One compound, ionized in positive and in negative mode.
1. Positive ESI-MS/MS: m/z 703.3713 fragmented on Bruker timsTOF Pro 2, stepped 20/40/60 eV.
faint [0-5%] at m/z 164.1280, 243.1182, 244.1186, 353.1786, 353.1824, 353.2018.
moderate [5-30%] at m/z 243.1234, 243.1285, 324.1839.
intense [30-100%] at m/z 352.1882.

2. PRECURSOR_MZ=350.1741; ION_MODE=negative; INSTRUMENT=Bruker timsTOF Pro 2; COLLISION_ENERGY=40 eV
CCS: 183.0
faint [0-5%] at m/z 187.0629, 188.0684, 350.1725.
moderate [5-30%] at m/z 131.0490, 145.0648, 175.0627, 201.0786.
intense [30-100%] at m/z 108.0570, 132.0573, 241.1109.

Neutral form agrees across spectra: 351.1820 from 703.3713 as [2M+H]+, 351.1814 from 350.1741 as [M-H]-.
{"formula": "C18H21N7O", "fragments": "from the [M-H]- precursor, 241.1109 C13H13N4O-, 201.0786 C10H9N4O-, 175.0627 C8H7N4O-, 132.0573 C7H6N3-, 108.0570 C5H6N3-", "smiles": "Cc1nc2c(C(=O)N3CCCC3Cn3cc(C4CC4)nn3)ccnc2[nH]1"}
